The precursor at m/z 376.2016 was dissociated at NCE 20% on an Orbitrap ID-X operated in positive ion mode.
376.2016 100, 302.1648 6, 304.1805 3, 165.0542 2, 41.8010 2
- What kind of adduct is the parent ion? [M+H]+
- Which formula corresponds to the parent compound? C23H25N3O2
- Calculated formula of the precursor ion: C23H26N3O2+
- Annotate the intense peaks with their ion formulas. 304.1805 C20H22N3+, 302.1648 C20H20N3+
- Putative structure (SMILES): c12ccccc1nc(C(=O)OCC)nc2N1CCC(Cc2ccccc2)CC1
